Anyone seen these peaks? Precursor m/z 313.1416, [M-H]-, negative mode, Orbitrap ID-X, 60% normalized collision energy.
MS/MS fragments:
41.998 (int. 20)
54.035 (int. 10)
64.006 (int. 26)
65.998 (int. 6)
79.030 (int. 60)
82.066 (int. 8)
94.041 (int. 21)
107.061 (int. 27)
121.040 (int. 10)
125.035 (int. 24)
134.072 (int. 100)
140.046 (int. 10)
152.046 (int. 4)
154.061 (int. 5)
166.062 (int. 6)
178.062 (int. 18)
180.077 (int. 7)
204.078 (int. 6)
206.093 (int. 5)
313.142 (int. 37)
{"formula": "C15H18N6O2", "smiles": "Cn1c(=O)cc(N2CC3CN(c4ccncn4)CC3C2)[nH]c1=O"}
